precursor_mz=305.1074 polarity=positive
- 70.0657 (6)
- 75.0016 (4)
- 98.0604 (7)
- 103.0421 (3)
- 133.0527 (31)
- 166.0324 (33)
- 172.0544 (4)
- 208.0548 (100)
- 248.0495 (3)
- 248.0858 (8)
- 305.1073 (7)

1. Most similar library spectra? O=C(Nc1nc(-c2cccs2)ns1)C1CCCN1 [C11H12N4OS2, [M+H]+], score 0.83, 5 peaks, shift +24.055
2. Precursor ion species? [M+H]+
3. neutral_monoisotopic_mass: 304.0994
4. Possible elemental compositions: C10H19ClF2N2O4 (-0.1 ppm), C9H19F3N4S2 (-0.7 ppm), C12H10F2N8 (+1.6 ppm), C14H16N4O2S (+2.4 ppm), C13H20O6S (+6.8 ppm); 50 CHNOPSFCl formulas within 10 ppm
5. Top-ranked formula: C14H16N4O2S
6. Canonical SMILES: COc1ccc(-c2nsc(NC(=O)CNC3CC3)n2)cc1
7. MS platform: Bruker timsTOF Pro 2
8. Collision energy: 20/40/60 eV combined
9. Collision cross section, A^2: 176.8
